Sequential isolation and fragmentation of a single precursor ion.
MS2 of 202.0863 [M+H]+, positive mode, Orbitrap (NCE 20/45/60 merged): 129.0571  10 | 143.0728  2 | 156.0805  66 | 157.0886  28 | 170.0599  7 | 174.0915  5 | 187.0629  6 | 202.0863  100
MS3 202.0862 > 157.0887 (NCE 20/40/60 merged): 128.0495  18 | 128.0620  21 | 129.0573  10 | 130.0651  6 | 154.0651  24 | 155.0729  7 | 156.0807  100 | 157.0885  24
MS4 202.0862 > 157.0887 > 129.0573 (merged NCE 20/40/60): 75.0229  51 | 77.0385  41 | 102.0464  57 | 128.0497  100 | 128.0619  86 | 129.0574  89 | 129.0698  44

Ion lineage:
C12H12NO2+ -(CHO2)-> C11H11N+ -(C2H4)-> C9H7N+
1. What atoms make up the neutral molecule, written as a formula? C12H11NO2
2. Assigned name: 2-(quinolin-3-yl)propanoic acid
3. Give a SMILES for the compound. CC(C(=O)O)c1cnc2ccccc2c1
